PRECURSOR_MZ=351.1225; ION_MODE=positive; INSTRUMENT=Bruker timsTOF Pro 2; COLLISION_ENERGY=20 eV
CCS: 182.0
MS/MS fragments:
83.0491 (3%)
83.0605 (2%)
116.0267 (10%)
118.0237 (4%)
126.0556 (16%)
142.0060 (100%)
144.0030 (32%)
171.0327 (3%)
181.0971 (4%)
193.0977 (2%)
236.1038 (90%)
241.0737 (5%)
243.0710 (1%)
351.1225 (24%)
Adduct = [M+H]+
Formula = C16H19ClN4O3
Smiles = Cn1cc(Cl)cc1C(=O)NCC1CCOC1c1nc(C2CC2)no1
